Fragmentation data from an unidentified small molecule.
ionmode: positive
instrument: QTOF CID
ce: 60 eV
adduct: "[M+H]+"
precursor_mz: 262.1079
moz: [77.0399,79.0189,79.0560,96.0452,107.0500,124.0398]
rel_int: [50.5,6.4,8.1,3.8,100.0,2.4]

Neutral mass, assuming [M+H]+: 262.1079 - 1.0073 = 261.1006 Da.
10 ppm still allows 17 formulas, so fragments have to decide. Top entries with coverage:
C7H15N7O2S -0.7 ppm, 100%
C14H15NO4 +2.0 ppm, 100%
C11H16FNO5 -2.4 ppm, 100%
C9H16ClN5O2 +5.3 ppm, 100%
C8H16N5O3P +5.9 ppm, 100%
Equal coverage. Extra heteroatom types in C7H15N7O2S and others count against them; C14H15NO4 stands (+2.0 ppm, RDBE 8).
Going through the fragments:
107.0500 C7H7O+, loss of C7H9NO3; hydroxybenzyl
96.0452 C5H6NO+, loss of C9H10O3
79.0560 C6H7+, loss of C8H9NO4
79.0189 C5H3O+, loss of C9H13NO3
77.0399 C6H5+, loss of C8H11NO4; phenyl
Putative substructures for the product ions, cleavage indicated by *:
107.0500 *Cc1ccc(O)cc1
79.0560 *c1ccc(*)cc1
79.0189 *Cc1ccc(*)o1
77.0399 *c1ccc(*)cc1
Best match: COCc1ccc(C(=O)NCc2ccc(O)cc2)o1 [C14H15NO4]
